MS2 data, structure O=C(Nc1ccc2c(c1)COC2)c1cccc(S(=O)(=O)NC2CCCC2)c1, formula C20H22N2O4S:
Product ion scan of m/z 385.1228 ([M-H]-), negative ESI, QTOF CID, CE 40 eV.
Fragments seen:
148.0440 100 C5H10NO2S-
385.1243 23 C20H21N2O4S-
224.0766 13 C11H14NO2S-
237.0797 11 C15H11NO2-
63.9634 3 O2S-
64.9706 3 HO2S-
CCS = 199.6
